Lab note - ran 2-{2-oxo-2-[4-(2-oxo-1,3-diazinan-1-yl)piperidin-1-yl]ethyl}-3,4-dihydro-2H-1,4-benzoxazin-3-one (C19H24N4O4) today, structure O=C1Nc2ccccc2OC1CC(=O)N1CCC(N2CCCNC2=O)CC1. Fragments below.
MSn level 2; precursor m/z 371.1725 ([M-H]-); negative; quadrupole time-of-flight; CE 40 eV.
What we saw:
mz=96.010; y=51; ann=C4H2NO2- / mz=118.030; y=1000; ann=C7H4NO- / mz=134.027; y=51 / mz=144.045; y=384; ann=C9H6NO- / mz=188.036; y=224; ann=C10H6NO3- / mz=245.087; y=34
CCS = 195.7
